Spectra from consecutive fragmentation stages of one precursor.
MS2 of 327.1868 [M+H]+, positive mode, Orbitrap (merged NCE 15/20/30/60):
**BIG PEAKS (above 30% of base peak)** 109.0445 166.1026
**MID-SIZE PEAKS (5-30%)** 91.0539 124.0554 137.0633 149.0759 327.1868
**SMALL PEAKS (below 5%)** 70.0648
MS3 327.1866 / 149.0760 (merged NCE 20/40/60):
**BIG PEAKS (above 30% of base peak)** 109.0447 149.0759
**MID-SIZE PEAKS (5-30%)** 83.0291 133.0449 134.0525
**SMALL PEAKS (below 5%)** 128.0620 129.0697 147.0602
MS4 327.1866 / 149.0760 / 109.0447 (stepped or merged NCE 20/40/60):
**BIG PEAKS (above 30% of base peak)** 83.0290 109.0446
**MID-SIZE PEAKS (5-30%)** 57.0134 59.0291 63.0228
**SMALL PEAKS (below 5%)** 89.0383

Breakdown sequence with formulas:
C20H24FN2O+, minus C10H14N2O gives C10H10F+, minus C3H4 gives C7H6F+
FORMULA: C20H23FN2O
SMILES: O=C(NCCCc1ccccc1)NCC1(c2ccc(F)cc2)CC1
